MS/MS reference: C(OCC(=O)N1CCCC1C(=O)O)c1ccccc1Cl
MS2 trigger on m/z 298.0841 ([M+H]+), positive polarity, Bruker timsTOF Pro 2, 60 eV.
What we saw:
89.0389 28 C7H5+
90.0464 12 C7H6+
99.0002 17
125.0158 100 C7H6Cl+
